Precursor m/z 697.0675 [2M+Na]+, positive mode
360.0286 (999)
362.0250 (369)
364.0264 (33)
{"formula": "C12H16ClNO6S", "precursor_ion": "C24H32Cl2N2NaO12S2+", "instrument": "Bruker timsTOF Pro 2", "collision_energy": "40 eV", "ccs": "256.5"}
